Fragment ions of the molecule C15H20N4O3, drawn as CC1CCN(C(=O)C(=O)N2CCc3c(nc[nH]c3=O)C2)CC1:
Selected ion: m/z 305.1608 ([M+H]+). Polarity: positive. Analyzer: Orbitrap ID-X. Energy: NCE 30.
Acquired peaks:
55.0540 102 / 83.0850 89 / 126.0908 1000 / 166.0834 309 / 178.0612 78 / 305.1604 89
